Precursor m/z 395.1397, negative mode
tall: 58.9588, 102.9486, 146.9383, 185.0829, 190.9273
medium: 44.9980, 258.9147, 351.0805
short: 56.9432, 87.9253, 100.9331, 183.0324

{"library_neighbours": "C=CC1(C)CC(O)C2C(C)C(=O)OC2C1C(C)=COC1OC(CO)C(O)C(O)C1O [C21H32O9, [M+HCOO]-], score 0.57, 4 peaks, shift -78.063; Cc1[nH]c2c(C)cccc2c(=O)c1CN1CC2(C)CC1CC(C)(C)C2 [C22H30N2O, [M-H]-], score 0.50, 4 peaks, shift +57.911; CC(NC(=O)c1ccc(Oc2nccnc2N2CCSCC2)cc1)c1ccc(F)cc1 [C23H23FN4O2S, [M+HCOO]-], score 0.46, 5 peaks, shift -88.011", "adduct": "[M-H]-", "formula": "C20H21ClN6O", "precursor_ion": "C20H20ClN6O-", "fragments": "185.0829 C10H9N4-; 183.0324 C8H8ClN2O-", "groups": "urea; benzene ring; pyrazole; aryl chloride", "smiles": "O=C(NCCn1nc(-c2cnccn2)cc1C1CC1)NCc1ccc(Cl)cc1", "instrument": "Orbitrap ID-X, MSn scans merged into one pseudo-MS2", "collision_energy": "NCE 15/20/40/60 merged"}
